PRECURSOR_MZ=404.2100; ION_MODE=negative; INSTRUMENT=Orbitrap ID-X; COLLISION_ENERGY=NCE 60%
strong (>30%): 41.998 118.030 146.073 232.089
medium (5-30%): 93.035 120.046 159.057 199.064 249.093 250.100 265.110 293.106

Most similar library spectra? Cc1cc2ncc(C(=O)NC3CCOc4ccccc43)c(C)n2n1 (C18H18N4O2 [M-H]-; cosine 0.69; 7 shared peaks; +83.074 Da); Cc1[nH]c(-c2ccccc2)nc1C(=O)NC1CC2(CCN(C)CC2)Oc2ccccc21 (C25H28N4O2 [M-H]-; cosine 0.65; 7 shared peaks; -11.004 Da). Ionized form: [M-H]-. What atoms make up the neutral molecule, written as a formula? C23H27N5O2. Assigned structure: Cc1cc(C(=O)NC2CC3(CCN(C)CC3)Oc3ccccc32)c2c(C)[nH]nc2n1.
